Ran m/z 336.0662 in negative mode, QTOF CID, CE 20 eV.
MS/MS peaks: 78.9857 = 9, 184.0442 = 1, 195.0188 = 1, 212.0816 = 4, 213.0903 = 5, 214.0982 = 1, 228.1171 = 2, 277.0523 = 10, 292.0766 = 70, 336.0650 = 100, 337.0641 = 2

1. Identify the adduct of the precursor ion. [M-H]-
2. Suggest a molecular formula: C14H15N3O5S
3. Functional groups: carboxylic acid, amide, sulfone, pyridine, pyrrolidine, imidazole
4. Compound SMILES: CS(=O)(=O)c1nc(C(=O)N2CCCC2C(=O)O)c2ccccn12
5. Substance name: 1-{3-methanesulfonylimidazo[1,5-a]pyridine-1-carbonyl}pyrrolidine-2-carboxylic acid
